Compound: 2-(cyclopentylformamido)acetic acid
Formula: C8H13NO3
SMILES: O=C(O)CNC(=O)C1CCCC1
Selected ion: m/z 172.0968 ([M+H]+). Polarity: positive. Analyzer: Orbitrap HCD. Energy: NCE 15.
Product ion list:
    69.070/100 = C5H9+
    76.039/11 = C2H6NO2+
    97.064/40 = C6H9O+
    172.097/8 = C8H14NO3+
